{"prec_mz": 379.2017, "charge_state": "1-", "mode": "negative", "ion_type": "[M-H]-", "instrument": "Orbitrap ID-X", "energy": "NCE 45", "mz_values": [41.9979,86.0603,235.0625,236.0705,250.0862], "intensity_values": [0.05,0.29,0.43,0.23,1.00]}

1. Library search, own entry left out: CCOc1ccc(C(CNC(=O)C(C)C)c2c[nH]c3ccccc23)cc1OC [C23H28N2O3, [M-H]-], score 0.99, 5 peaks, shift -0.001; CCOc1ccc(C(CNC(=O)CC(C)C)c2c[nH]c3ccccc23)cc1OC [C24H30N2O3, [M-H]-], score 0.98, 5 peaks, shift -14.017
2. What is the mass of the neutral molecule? 380.2100
3. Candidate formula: C23H28N2O3
4. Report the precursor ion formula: C23H27N2O3-
5. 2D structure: c1(OC)cc(C(CNC(=O)CCC)c2c[nH]c3ccccc23)ccc1OCC
6. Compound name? N-[2-(4-ethoxy-3-methoxyphenyl)-2-(1H-indol-3-yl)ethyl]butanamide
